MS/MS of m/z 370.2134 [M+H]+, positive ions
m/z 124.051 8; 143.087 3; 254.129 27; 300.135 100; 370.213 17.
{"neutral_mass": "369.2052", "candidate_formulas": "C21H27N3O3 (+2.4 ppm), C16H36ClN3S2 (+6.0 ppm), C14H32FN5OS2 (+7.8 ppm); 44 CHNOPSFCl formulas within 10 ppm", "formula": "C21H27N3O3", "precursor_ion": "C21H28N3O3+", "fragments": "300.135 C16H18N3O3+, 254.129 C15H16N3O+, 124.051 C5H6N3O+", "groups": "carboxylic acid, amide, benzene ring, piperidine, pyrazole", "smiles": "CCC(CC)n1nccc1C(=O)N1CCC(C(=O)O)(c2ccccc2)CC1", "instrument": "Bruker timsTOF Pro 2", "collision_energy": "20 eV", "ccs": "192.0"}
